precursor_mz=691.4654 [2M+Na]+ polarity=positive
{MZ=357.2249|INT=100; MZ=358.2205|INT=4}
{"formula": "C18H30N4O2", "rdbe": "6", "instrument": "Bruker timsTOF Pro 2", "collision_energy": "40 eV", "ccs": "269.2"}
